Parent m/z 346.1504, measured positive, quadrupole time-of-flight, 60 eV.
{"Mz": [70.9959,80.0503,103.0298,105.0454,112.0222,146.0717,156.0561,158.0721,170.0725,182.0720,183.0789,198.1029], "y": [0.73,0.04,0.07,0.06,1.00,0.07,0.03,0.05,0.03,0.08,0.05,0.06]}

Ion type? [M+H]+
What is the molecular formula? C17H20FN5S
2D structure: Cc1nc(CN2CC(F)CC2CN(C)c2ccc(C#N)cn2)cs1
